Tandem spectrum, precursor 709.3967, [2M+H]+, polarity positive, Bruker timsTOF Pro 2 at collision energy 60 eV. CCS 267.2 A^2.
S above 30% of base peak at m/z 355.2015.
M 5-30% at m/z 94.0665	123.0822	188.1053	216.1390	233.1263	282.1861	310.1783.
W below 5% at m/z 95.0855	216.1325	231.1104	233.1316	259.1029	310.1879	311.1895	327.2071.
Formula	C21H26N2O3
Fragments	355.2015 C21H27N2O3+, 310.1783 C20H24NO2+, 123.0822 C8H11O+
Smiles	CCC1(c2ccc(NC(=O)C3C4CCCCC43)cc2)CCC(=O)NC1=O
